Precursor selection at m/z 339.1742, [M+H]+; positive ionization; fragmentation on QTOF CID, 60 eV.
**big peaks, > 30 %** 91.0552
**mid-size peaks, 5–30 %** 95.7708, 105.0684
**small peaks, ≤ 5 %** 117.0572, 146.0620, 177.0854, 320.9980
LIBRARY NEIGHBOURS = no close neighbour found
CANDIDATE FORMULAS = C17H26N2O3S (+1.5 ppm), C22H23FO2 (-3.8 ppm), C14H25ClF2N4O (-4.6 ppm); 43 CHNOPSFCl formulas within 10 ppm
FORMULA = C17H26N2O3S
PRECURSOR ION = C17H27N2O3S+
FRAGMENTS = 105.0684 C8H9+, 91.0552 C7H7+
RDBE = 6
SMILES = COc1ccccc1CN(C1CC1)S(=O)(=O)N1CCCCCC1
NAME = N-cyclopropyl-N-[(2-methoxyphenyl)methyl]azepane-1-sulfonamide
